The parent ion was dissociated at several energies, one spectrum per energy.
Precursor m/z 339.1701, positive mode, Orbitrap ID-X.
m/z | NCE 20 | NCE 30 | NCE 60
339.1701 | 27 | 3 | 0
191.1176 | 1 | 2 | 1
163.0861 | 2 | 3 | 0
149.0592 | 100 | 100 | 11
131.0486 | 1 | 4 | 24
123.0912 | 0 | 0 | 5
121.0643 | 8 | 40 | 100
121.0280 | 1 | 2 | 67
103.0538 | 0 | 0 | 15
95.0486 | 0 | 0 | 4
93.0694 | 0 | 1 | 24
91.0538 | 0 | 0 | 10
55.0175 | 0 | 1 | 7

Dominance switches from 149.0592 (C9H9O2+) to 121.0643 (C8H9O+) across the collision energy range.
Which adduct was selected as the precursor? [M+H]+. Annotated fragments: 149.0592 C9H9O2+, 131.0486 C9H7O+, 121.0643 C8H9O+, 121.0280 C7H5O2+, 103.0538 C8H7+, 93.0694 C7H9+, 91.0538 C7H7+. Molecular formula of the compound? C20H22N2O3. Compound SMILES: CCOc1ccccc1C(=O)Nc1cccc(NC(=O)C2CC2)c1C.
